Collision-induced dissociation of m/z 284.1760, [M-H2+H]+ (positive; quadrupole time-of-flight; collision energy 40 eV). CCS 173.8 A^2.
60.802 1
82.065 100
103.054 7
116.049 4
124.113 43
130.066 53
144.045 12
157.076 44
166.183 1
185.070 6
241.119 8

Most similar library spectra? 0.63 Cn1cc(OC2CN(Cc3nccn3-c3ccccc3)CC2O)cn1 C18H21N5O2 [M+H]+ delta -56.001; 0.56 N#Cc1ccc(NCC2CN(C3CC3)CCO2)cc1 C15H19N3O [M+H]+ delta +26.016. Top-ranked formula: C17H23N3O. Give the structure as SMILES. CC1CN(C(C)C)CC1NC(=O)c1cccc(CC#N)c1. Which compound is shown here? 3-(cyanomethyl)-N-[4-methyl-1-(propan-2-yl)pyrrolidin-3-yl]benzamide.
